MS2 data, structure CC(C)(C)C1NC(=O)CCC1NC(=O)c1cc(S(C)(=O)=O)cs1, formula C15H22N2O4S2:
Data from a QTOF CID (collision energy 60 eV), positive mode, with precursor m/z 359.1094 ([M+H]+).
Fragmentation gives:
mz_array = np.array([81.988, 84.045, 95.086, 97.983, 98.061, 109.983, 125.978, 188.968])
intensity_array = np.array([25, 7, 3, 4, 7, 38, 4, 100])
Ion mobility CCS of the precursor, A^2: 194.1
